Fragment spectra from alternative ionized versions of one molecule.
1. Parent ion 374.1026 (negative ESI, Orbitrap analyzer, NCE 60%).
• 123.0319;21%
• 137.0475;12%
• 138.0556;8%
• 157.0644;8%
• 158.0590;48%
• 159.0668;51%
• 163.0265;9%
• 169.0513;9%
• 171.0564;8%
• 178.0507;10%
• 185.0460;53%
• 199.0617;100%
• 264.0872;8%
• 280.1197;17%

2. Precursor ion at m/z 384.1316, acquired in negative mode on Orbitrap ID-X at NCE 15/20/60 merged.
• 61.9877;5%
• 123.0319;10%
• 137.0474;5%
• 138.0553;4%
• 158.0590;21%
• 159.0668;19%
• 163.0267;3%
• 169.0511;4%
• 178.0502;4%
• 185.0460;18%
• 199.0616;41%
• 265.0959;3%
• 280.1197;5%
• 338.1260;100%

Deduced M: 339.1332 from 374.1026 as [M+Cl]-, 339.1334 from 384.1316 as [M+HCOO]-.
formula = C17H17N5O3
fragments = from the [M+HCOO]- precursor, 338.1260 C17H16N5O3-; 280.1197 C15H14N5O-; 178.0502 C9H8NO3-
smiles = c1(-c2cccc(NC(=O)Cn3cc(OC)c(=O)cc3C)c2)ncn[nH]1
